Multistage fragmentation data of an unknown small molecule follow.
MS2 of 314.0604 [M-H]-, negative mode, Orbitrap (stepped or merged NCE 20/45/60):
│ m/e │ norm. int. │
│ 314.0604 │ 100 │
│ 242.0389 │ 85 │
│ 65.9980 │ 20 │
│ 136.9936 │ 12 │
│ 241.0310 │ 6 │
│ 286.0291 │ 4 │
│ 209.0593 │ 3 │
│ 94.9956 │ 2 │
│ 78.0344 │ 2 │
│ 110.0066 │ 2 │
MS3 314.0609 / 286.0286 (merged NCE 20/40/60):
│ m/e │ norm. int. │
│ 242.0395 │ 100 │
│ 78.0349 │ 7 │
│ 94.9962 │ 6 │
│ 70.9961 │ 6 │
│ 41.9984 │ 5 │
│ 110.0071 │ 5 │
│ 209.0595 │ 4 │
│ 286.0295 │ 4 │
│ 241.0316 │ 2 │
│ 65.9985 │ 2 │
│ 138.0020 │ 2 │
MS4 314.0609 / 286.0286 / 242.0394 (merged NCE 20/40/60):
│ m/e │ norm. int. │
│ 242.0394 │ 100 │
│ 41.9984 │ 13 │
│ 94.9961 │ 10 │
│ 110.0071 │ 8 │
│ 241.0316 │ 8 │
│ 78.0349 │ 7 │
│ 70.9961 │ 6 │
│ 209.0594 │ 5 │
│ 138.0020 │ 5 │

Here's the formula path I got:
C15H12N3O3S-, minus C2H4 gives C13H8N3O3S-, minus CO2 gives C12H8N3OS-
1. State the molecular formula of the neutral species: C15H13N3O3S
2. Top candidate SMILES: CCOC(=O)c1sc2nc(-c3ccncc3)[nH]c(=O)c2c1C
